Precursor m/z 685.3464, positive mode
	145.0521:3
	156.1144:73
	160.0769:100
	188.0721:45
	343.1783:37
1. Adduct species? [2M+H]+
2. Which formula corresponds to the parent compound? C18H22N4O3
3. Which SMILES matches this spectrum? COc1ccc2[nH]cc(CC(=O)N3CCC4C(C3)NC(=O)N4C)c2c1
4. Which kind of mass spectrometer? Bruker timsTOF Pro 2
5. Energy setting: 60 eV
6. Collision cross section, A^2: 236.5
